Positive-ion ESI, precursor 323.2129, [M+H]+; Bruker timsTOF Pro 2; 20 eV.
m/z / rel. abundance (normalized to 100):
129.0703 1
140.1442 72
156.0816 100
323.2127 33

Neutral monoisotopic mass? 322.2045. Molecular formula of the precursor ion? C21H27N2O+. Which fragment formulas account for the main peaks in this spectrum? 156.0816 C11H10N+, 140.1442 C9H18N+. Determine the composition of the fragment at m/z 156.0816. C11H10N+. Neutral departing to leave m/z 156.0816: C10H17NO. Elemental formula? C21H26N2O. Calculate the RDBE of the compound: 10. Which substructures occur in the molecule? amide; aniline nitrogen; benzene ring; piperidine. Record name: 1-(decahydroquinolin-1-yl)-2-[(naphthalen-1-yl)amino]ethan-1-one. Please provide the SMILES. O=C(CNc1cccc2ccccc12)N1CCCC2CCCCC21.
